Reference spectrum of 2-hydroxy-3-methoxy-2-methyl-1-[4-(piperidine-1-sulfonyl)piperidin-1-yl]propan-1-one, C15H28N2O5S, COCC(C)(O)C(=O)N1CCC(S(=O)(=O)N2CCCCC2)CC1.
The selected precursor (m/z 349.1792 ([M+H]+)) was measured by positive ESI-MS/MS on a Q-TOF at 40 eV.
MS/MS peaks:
#m/z,Relative intensity
71.049,11
84.081,100
86.097,67
89.060,48
112.076,58
132.048,9
148.043,29
168.102,9
196.038,9
200.128,8
224.032,31
317.154,27
